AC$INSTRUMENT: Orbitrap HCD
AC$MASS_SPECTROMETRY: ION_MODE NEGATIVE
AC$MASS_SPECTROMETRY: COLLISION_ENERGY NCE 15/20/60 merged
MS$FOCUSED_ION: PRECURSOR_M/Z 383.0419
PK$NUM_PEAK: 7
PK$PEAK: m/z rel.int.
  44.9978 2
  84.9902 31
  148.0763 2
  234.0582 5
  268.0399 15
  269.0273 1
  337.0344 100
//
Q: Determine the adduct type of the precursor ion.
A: [M+HCOO]-
Q: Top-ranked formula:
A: C16H10ClF3N2O
Q: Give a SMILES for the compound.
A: FC(F)(F)Oc1ccc(Nc2ccc3cccc(Cl)c3n2)cc1
